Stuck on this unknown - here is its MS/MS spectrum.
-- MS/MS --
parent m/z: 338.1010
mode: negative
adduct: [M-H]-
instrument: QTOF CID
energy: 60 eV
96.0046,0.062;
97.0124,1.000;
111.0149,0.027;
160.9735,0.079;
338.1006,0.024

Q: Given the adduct [M-H]-, what is the neutral mass? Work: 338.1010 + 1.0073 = 339.1083 Da.
Elemental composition C15H21N3O2S2 (+2.2 ppm, RDBE 7), picked from 71 formulas within 10 ppm.
Given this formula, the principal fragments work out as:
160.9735 C5H5O2S2-, loss of C10H15N3
97.0124 C5H5S-, loss of C10H15N3O2S
96.0046 C5H4S-, loss of C10H16N3O2S
Fragment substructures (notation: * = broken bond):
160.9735 *S(=O)(=O)c1cc(C)cs1
97.0124 *c1cc(C)cs1
96.0046 *c1cc(C)cs1
Our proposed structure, Cc1csc(S(=O)(=O)Nc2cc(C3CCCCC3)nn2C)c1, matches the formula C15H21N3O2S2.
